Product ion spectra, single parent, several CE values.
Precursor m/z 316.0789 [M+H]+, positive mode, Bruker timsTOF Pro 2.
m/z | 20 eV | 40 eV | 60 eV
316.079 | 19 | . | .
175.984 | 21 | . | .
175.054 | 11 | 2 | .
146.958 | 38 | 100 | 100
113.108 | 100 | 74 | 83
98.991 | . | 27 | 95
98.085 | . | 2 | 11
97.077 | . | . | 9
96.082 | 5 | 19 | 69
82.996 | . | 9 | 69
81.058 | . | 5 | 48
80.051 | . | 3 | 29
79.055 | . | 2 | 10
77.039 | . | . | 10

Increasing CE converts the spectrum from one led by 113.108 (C6H13N2+) to one led by 146.958 (C4H3O2S2+).
Q: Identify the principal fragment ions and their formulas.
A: 175.984 C5H6NO2S2+, 146.958 C4H3O2S2+, 113.108 C6H13N2+, 98.085 C5H10N2+, 82.996 C4H3S+
Q: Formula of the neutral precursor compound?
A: C12H17N3O3S2
Q: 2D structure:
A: CC(C)CCc1noc(CNS(=O)(=O)c2cccs2)n1
